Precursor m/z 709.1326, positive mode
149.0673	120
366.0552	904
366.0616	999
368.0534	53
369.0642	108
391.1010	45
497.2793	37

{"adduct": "[2M+Na]+", "formula": "C17H14ClN3O3", "fragments": "366.0616 C17H14ClN3NaO3+", "instrument": "Bruker timsTOF Pro 2", "collision_energy": "20/40/60 eV combined", "ccs": "252.4"}
